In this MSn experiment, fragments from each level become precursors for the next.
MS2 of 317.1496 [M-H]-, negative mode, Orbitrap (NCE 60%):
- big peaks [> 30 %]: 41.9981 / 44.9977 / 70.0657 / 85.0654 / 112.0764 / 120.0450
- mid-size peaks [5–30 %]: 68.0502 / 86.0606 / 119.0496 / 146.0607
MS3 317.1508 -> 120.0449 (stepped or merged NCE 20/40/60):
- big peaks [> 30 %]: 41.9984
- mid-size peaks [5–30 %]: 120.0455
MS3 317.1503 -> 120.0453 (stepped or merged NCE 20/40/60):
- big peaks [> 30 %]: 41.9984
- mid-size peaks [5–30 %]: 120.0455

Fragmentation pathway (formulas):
C17H21N2O4- -(C10H15NO3)-> C7H6NO-
C17H21N2O4- -(C10H15NO3)-> C7H6NO-
- Determine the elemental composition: C17H22N2O4
- What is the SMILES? CC(C)C(=O)N1CCCN(C(=O)c2cccc(C(=O)O)c2)CC1
